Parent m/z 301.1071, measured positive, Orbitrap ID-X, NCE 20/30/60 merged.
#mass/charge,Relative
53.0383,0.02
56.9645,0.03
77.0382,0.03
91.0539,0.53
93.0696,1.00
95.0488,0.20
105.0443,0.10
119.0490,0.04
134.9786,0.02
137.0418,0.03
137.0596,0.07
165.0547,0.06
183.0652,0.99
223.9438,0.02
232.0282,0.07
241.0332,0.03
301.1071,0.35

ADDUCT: [M+H]+
FORMULA: C17H16O5
SMILES: O=C(COC(=O)C1C2CC3OC(=O)C1C3C2)c1ccccc1
